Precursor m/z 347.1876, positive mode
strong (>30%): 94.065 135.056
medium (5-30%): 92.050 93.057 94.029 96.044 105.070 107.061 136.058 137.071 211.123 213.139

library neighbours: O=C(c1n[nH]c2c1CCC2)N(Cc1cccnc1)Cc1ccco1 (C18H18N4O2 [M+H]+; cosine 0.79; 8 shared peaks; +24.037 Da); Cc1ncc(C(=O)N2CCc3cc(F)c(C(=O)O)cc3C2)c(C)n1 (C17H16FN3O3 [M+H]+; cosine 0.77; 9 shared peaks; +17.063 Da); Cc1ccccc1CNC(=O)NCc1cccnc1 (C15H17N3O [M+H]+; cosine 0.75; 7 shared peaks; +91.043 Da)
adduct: [M+H]+
neutral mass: 346.1794
formula: C21H22N4O
smiles: c1(C)nc(C)ncc1C(=O)N(CCc1ccccc1)Cc1cccnc1
instrument: Bruker timsTOF Pro 2
collision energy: 40 eV
ccs: 185.9
